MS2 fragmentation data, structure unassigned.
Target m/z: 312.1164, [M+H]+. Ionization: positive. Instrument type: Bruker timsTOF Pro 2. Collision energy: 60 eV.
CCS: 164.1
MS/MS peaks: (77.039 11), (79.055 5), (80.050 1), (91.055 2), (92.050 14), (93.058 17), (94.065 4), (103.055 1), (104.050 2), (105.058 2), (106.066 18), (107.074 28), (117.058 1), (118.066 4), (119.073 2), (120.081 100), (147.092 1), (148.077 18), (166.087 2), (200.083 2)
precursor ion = C14H16F2N3O3+
formula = C14H15F2N3O3
rdbe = 8
smiles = Cc1cncc(CCC(=O)Nc2c(OC(F)F)noc2C)c1
